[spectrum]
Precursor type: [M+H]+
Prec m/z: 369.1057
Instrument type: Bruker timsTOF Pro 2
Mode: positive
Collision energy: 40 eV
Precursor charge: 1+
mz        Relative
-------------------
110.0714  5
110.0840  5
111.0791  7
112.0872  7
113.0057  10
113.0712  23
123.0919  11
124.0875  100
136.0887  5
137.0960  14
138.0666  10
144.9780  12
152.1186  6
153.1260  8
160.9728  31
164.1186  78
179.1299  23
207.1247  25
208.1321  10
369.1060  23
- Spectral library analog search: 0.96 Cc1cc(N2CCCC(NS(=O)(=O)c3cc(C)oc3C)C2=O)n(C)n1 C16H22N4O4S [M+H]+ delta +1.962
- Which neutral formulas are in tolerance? C13H21ClN2O8 (-0.6 ppm), C15H20N4O3S2 (+2.0 ppm), C10H21ClF3N4O3P (-2.1 ppm), C14H22ClFN2O4S (+3.1 ppm), C15H14F6N2O2 (+6.7 ppm); 140 CHNOPSFCl formulas within 10 ppm
- Identify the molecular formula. C15H20N4O3S2
- Looking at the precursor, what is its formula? C15H21N4O3S2+
- What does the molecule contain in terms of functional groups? lactam, sulfonamide, thiophene, pyrazole
- Inferred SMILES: Cc1cc(N2CCCC(NS(=O)(=O)c3ccc(C)s3)C2=O)n(C)n1
